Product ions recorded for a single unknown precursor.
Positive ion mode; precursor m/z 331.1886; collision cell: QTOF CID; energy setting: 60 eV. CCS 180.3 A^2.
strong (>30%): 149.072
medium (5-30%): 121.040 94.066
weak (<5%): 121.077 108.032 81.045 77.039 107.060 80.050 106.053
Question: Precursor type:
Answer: [M+H]+
Question: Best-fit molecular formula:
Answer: C16H22N6O2
Question: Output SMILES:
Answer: COC1CC(c2nc(C)n[nH]2)N(C(=O)c2cnn3c2CCCC3)C1
